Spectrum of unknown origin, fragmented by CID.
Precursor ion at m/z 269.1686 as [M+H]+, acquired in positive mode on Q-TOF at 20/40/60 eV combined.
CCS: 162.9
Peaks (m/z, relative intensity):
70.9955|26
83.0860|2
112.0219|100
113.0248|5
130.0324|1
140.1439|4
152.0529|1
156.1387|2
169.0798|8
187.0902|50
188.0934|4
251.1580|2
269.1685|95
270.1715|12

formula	C14H24N2OS
smiles	Cc1nc(CN(CC(C)O)C2CCCCC2)cs1
